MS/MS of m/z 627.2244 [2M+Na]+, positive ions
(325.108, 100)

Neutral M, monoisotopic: 302.1179. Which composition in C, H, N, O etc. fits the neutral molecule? C15H15FN4O2. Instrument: Bruker timsTOF Pro 2. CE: 20/40/60 eV combined. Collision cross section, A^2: 230.3.
